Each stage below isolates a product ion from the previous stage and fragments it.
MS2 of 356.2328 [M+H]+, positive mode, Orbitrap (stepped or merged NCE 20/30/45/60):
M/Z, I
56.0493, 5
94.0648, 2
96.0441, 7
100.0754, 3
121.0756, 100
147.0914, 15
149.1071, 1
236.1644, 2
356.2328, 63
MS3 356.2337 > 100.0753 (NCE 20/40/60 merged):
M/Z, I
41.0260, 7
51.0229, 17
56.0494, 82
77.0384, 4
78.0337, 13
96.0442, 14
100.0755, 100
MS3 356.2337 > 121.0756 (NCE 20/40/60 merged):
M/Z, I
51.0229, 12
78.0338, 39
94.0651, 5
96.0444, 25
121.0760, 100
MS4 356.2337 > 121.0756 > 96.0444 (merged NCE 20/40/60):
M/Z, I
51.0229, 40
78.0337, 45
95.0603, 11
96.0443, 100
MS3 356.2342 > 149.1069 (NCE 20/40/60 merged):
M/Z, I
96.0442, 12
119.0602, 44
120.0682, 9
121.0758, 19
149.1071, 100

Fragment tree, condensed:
C21H30N3O2+ -(C16H20N2O)-> C5H10NO+
C21H30N3O2+ -(C14H21NO2)-> C7H9N2+
C21H30N3O2+ -(C12H17NO2)-> C9H13N2+
{"formula": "C21H29N3O2", "smiles": "CCCc1ccc(OCC(O)CN2CCN(c3ccccn3)CC2)cc1"}
